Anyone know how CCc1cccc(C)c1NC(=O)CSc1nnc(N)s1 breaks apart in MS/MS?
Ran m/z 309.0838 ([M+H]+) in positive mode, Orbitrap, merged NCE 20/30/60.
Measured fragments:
    (43.0289,4%)
    (55.0289,9%)
    (70.0397,11%)
    (98.0346,24%)
    (145.9839,4%) <C3H4N3S2+>
    (173.9790,100%) <C4H4N3OS2+>
    (174.0913,2%) <C11H12NO+>
    (291.0736,3%) <C13H15N4S2+>
    (309.0838,4%) <C13H17N4OS2+>
